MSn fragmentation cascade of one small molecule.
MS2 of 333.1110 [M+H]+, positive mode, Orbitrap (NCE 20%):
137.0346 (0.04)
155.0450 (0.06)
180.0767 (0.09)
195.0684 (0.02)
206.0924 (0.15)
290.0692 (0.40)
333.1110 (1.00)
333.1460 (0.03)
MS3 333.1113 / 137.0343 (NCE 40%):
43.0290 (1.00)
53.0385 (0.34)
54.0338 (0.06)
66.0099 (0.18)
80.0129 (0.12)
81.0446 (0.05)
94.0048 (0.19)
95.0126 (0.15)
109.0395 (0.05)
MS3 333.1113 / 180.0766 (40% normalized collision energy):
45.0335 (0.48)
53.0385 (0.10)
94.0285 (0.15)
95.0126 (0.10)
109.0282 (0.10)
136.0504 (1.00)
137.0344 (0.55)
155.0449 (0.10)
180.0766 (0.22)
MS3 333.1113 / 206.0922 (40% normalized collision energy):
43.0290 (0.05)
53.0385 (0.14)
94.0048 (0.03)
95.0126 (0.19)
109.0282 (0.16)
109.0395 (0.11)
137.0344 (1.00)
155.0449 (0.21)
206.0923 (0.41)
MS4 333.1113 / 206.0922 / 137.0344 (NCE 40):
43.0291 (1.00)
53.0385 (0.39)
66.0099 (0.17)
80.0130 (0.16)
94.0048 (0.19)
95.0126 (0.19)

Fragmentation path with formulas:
C16H18ClN4O2+, minus C10H13ClN2 gives C6H5N2O2+
C16H18ClN4O2+, minus C8H8ClN gives C8H10N3O2+
C16H18ClN4O2+, minus C6H6ClN gives C10H12N3O2+, minus C4H7N gives C6H5N2O2+
FORMULA: C16H17ClN4O2
SMILES: Cn1nc(C(=O)N2CCN(c3ccccc3Cl)CC2)ccc1=O
